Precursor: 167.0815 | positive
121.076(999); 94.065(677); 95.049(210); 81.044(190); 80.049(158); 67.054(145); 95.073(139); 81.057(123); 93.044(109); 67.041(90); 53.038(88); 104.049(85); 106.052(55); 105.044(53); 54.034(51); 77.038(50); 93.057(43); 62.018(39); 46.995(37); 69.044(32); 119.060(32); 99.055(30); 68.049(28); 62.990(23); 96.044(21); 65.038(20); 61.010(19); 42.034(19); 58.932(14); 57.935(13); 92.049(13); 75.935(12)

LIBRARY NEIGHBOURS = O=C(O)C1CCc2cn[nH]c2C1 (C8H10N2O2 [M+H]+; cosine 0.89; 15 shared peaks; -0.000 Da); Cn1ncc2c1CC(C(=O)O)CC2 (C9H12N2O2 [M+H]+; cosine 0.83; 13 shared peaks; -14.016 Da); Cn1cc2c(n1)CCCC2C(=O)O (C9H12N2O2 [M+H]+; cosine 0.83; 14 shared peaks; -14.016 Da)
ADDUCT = [M+H]+
FORMULA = C8H10N2O2
PRECURSOR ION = C8H11N2O2+
FRAGMENTS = 121.076 C7H9N2+; 94.065 C6H8N+; 81.044 C4H5N2+
RDBE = 5
GROUPS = carboxylic acid; pyrazole
SMILES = O=C(O)C1CCCc2[nH]ncc21
NAME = 4,5,6,7-tetrahydro-1H-indazole-4-carboxylic acid
INSTRUMENT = Orbitrap ID-X
COLLISION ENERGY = 60% (normalized)
